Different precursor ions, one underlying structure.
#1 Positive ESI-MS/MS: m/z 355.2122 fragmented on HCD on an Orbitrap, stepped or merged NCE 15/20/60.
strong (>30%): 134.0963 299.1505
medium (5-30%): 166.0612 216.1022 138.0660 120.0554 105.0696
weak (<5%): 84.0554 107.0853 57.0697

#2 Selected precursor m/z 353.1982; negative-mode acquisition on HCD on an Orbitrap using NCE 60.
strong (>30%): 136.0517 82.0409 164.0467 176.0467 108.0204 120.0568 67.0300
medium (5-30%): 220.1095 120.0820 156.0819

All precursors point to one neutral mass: 354.2049 from 355.2122 as [M+H]+, 354.2055 from 353.1982 as [M-H]-.
FORMULA: C20H26N4O2
FRAGMENTS: from the [M-H]- precursor, 176.0467 C8H6N3O2-; 164.0467 C7H6N3O2-; 136.0517 C6H6N3O-; 108.0204 C4H2N3O-; 82.0409 C3H4N3-
SMILES: Cc1cccc(N2CC(C(=O)Nc3ccnn3C(C)(C)C)CC2=O)c1C
